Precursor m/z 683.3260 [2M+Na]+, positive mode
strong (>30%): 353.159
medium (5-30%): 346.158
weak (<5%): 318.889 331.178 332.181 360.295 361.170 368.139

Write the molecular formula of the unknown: C17H22N4O3
Main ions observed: 353.159 C17H22N4NaO3+
MS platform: Bruker timsTOF Pro 2
Which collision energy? 20 eV
CCS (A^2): 262.6
